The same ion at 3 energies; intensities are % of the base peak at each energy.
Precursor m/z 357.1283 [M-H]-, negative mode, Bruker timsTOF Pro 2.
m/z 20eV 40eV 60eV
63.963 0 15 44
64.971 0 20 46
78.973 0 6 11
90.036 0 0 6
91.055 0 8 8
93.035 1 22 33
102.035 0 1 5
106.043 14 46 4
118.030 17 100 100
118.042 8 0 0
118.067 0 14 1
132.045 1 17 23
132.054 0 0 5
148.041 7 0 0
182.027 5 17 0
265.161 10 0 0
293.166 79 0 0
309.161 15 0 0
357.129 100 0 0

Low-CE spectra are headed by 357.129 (C19H21N2O3S-); high-CE spectra are headed by 118.030 (C7H4NO-).
FORMULA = C19H22N2O3S
SMILES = Cc1ccccc1C(NS(=O)(=O)Cc1noc2ccccc12)C(C)C
